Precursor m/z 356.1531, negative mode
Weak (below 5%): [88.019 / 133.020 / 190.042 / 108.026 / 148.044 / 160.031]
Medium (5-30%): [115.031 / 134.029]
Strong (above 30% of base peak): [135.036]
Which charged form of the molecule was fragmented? [M-H]-
Possible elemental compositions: C9H22F2N9O2P (+0.5 ppm), C18H20FN5O2 (+0.8 ppm), C17H24FNO6 (+4.5 ppm), C21H27NS2 (+5.3 ppm), C10H21F2N7O5 (+8.8 ppm); 50 CHNOPSFCl formulas within 10 ppm
From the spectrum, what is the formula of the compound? C18H20FN5O2
Formula, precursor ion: C18H19FN5O2-
Suggested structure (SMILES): Cn1nccc1C1OCCCC1CNC(=O)c1cc(F)cc2[nH]cnc12
Instrument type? Bruker timsTOF Pro 2
CE: 60 eV
Collision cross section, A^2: 182.5
